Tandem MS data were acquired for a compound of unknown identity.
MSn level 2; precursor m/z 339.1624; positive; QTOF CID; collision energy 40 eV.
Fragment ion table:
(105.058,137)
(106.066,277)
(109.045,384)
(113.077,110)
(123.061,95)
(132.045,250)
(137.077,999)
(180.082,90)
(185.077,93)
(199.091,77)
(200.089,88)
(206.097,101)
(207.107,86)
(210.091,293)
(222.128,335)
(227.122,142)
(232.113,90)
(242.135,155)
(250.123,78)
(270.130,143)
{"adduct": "[M+H]+", "formula": "C19H19FN4O", "groups": "amide; benzene ring; aryl fluoride", "smiles": "CC(C)(C(=O)Nc1cccc(Cn2cncn2)c1)c1ccccc1F"}
